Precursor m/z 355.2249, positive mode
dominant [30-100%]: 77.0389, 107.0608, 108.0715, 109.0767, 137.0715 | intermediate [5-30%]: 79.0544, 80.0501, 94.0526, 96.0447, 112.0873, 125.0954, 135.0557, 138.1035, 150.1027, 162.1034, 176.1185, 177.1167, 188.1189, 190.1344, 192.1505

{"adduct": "[M+H]+", "neutral_mass": "354.2168", "candidate_formulas": "C16H27FN6O2 (-0.9 ppm), C19H26N6O (+2.3 ppm), C15H34N2O5S (-3.4 ppm), C13H28F2N6O3 (-4.2 ppm), C18H30N2O5 (+6.1 ppm); 34 CHNOPSFCl formulas within 10 ppm", "formula": "C19H26N6O", "fragments": "137.0715 C7H9N2O+, 112.0873 C5H10N3+, 109.0767 C6H9N2+, 107.0608 C6H7N2+, 77.0389 C6H5+", "rdbe": "10", "smiles": "Cc1cc(C(=O)N2CC(c3nc(C(C)C)n[nH]3)C(C3CC3)C2)c(C)nn1", "instrument": "Bruker timsTOF Pro 2", "collision_energy": "60 eV", "ccs": "193.1"}
